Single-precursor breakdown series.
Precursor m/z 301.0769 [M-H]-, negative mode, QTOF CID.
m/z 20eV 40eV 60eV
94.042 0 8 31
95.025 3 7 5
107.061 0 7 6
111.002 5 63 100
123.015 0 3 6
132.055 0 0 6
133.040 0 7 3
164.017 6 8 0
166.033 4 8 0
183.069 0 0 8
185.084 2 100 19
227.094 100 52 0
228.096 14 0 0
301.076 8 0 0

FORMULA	C14H14N4O2S
SMILES	CC(=O)Nc1cccc(NC(=O)CSc2ncccn2)c1
